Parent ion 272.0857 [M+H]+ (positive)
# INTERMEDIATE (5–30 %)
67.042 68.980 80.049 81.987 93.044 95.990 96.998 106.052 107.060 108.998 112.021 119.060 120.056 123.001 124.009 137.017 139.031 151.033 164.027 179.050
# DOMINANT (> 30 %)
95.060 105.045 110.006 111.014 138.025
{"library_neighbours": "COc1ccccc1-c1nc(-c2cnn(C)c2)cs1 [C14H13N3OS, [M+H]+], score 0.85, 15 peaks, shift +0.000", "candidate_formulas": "C9H16F2NO4P (-0.3 ppm), C14H13N3OS (+1.8 ppm), C9H19FNO3PS (-8.5 ppm); 27 CHNOPSFCl formulas within 10 ppm", "formula": "C14H13N3OS", "groups": "benzene ring, pyrazole, thiazole", "smiles": "Cn1cc(-c2csc(COc3ccccc3)n2)cn1", "instrument": "Bruker timsTOF Pro 2", "collision_energy": "60 eV", "ccs": "163.0"}
